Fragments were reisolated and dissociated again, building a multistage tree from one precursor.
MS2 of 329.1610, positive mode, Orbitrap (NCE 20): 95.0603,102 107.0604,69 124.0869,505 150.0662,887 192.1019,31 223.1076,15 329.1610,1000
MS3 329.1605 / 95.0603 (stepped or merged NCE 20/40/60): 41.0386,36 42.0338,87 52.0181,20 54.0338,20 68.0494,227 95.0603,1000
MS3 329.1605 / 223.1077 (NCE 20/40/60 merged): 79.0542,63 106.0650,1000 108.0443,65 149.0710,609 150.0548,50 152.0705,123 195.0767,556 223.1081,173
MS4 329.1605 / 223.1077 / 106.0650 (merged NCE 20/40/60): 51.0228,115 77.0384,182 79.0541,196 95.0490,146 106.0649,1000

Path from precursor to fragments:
C17H21N4O3+, minus C12H14N2O3 gives C5H7N2+
C17H21N4O3+, minus C6H6N2 gives C11H15N2O3+, minus C4H7NO3 gives C7H8N+
Adduct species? [M+H]+
Assigned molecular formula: C17H20N4O3
2D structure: O(CC)C(=O)Cc1ccc(NC(=O)N2CCc3nc[nH]c3C2)cc1
What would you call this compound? ETHYL 2-[4-({1H,4H,5H,6H,7H-IMIDAZO[4,5-C]PYRIDINE-5-CARBONYL}AMINO)PHENYL]ACETATE
